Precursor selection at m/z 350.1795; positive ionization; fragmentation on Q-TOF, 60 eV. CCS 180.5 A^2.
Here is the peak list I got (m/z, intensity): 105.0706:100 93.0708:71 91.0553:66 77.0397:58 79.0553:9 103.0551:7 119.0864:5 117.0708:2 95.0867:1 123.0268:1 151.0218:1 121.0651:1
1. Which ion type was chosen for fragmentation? [M+H]+
2. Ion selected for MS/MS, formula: C19H28NO3S+
3. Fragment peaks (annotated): 105.0706 C8H9+, 93.0708 C7H9+, 91.0553 C7H7+, 79.0553 C6H7+, 77.0397 C6H5+
4. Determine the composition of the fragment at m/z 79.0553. C6H7+
5. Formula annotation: C19H27NO3S
6. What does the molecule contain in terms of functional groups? amide, benzene ring
7. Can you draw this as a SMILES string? Cc1ccccc1CC(C)(C)NC(=O)C1CC12CCS(=O)(=O)CC2
